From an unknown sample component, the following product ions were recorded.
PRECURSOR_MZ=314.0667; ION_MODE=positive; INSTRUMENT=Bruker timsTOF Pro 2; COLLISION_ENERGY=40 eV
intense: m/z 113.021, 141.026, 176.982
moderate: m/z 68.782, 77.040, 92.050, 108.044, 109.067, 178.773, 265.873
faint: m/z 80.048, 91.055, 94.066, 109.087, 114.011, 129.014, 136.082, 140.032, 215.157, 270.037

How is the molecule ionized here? [M+H-2H2O]+
What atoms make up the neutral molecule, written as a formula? C14H17F2NO5S
Annotation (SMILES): O=C(O)C(CNS(=O)(=O)c1cccc(F)c1F)C1CCOCC1
